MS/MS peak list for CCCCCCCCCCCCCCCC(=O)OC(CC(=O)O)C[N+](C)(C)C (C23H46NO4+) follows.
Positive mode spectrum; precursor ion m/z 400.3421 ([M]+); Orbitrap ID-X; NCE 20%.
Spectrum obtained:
60.080 0.060 = C3H10N+
85.028 0.259 = C4H5O2+
239.237 0.022 = C16H31O+
341.268 0.090 = C20H37O4+
400.342 1.000 = C23H46NO4+
